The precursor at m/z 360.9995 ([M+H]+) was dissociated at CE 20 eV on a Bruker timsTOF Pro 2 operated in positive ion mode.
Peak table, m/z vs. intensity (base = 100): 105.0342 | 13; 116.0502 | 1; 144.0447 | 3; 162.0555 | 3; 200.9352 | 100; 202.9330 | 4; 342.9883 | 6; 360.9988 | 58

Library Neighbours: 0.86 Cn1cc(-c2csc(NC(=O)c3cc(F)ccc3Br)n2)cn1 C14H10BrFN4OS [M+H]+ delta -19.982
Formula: C16H10BrFN2O2
Rdbe: 12
Smiles: O=C(Nc1cc(-c2ccccc2)on1)c1cc(F)ccc1Br
